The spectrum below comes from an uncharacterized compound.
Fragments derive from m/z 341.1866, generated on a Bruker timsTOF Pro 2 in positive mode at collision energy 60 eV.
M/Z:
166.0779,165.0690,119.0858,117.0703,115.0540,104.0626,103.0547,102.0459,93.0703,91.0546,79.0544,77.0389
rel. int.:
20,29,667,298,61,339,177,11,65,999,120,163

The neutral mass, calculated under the [M+H]+ assumption, is 341.1866 - 1.0073 = 340.1793 Da.
The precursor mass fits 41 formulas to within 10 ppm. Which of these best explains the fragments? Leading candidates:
C20H24N2O3 +1.9 ppm, 99%
C18H29O4P -3.0 ppm, 99%
C18H21FN6 -5.4 ppm, 99%
C17H28N2O3S -8.1 ppm, 100%
Coverage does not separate C20H24N2O3 from C17H28N2O3S; the formula is C20H24N2O3 (+1.9 ppm, RDBE 10).
Fragment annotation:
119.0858 C9H11+, loss of C11H14N2O3
117.0703 C9H9+, loss of C11H16N2O3
104.0626 C8H8+, loss of C12H17N2O3
103.0547 C8H7+, loss of C12H18N2O3
91.0546 C7H7+, loss of C13H18N2O3; benzyl/tropylium
79.0544 C6H7+, loss of C14H18N2O3
77.0389 C6H5+, loss of C14H20N2O3; phenyl
For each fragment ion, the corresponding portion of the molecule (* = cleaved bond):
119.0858 *Cc1ccc(CC)cc1
117.0703 *Cc1ccc(CC)cc1
104.0626 *c1ccc(CC)cc1
103.0547 *c1ccc(CC)cc1
Verdict: CCc1ccc(CN(C)C(=O)CNC(=O)COc2ccccc2)cc1 (formula C20H24N2O3).
